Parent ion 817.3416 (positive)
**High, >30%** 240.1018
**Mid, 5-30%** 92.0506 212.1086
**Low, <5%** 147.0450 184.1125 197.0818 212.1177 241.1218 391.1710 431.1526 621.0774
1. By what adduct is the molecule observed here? [2M+H]+
2. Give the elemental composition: C21H23F3N2O3
3. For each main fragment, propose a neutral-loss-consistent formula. 240.1018 C15H14NO2+
4. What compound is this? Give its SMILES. Cc1cc(C(=O)N2CCCC2C(O)C(F)(F)F)cc(C)c1OCc1cccnc1
5. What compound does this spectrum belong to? 1-(1-{3,5-dimethyl-4-[(pyridin-3-yl)methoxy]benzoyl}pyrrolidin-2-yl)-2,2,2-trifluoroethan-1-ol
6. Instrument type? Bruker timsTOF Pro 2
7. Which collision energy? 60 eV
8. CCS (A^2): 263.1
